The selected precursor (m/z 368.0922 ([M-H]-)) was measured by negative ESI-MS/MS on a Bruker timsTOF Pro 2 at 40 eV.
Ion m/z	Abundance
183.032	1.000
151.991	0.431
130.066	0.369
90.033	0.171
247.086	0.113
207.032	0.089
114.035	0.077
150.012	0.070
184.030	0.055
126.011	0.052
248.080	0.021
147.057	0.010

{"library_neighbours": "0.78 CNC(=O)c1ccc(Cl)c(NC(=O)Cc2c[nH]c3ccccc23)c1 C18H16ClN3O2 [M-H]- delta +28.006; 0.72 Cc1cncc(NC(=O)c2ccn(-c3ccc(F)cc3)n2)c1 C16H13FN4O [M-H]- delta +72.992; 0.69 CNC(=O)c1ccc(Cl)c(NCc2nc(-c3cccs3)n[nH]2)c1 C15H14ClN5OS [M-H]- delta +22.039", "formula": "C18H16ClN5O2", "fragments": "183.032 C9H3N4O-, 151.991 C7H3ClNO-, 90.033 C6H4N-", "smiles": "CNC(=O)c1ccc(Cl)c(NC(=O)c2cn(-c3cccc(C)c3)nn2)c1"}
